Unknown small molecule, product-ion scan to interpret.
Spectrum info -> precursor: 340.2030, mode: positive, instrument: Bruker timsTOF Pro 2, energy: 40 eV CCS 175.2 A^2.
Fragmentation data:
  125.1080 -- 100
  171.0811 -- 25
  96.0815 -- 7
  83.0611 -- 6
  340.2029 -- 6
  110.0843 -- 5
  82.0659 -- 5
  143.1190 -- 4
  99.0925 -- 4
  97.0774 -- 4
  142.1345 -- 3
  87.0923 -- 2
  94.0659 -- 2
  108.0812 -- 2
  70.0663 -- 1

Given [M+H]+, one obtains M = 340.2030 - 1.0073 = 339.1957 Da.
Mass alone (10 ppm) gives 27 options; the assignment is C20H25N3O2, error +3.1 ppm, RDBE 10.
Fragment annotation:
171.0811 C12H11O+, loss of C8H15N3O
125.1080 C7H13N2+, loss of C13H13NO2
110.0843 C6H10N2+, loss of C14H16NO2
96.0815 C6H10N+, loss of C14H16N2O2
83.0611 C4H7N2+, loss of C16H19NO2
Here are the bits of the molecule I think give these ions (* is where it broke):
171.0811 *Cc1cccc2ccc(OC)cc12
125.1080 *CC1CN2CCN1CC2
110.0843 *C1CN2CCN1CC2
83.0611 *N1CCN(*)CC1
Structure: COc1ccc2cccc(CC(=O)NCC3CN4CCN3CC4)c2c1 (C20H25N3O2).
